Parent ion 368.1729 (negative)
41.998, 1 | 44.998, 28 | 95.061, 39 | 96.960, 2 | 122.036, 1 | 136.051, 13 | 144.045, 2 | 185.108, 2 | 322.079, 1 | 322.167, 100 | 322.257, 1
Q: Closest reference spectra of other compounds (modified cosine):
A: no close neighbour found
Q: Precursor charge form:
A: [M+HCOO]-
Q: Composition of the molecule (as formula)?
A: C18H21N5O
Q: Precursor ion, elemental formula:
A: C19H22N5O3-
Q: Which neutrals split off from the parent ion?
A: CH2O2 (formic acid from the adduct) to 322.167
Q: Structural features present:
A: amide, benzene ring, pyrazole
Q: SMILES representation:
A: Cc1cc(C)n(Cc2cccc(C(=O)Nc3c(C)n[nH]c3C)c2)n1
Q: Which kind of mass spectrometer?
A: Orbitrap ID-X
Q: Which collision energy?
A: NCE 15/20/60 merged
